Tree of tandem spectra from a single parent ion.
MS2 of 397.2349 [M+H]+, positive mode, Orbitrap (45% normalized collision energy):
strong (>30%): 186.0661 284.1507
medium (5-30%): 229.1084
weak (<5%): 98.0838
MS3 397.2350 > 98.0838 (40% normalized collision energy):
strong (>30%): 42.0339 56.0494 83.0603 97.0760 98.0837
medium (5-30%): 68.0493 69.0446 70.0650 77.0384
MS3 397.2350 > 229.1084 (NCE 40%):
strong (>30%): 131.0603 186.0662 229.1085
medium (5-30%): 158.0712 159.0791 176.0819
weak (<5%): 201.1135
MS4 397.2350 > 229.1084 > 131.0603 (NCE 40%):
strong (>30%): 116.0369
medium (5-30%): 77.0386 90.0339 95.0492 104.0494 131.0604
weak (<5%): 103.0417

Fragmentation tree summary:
C21H29N6O2+ -(C16H19N4O2)-> C5H10N2+
C21H29N6O2+ -(C9H16N2O)-> C12H13N4O+ -(C4H6N2O)-> C8H7N2+
Q: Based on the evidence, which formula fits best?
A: C21H28N6O2
Q: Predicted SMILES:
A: CNc1ncnc2cc(C(=O)N3CCN(CC(=O)N4CCCCC4)CC3)ccc12
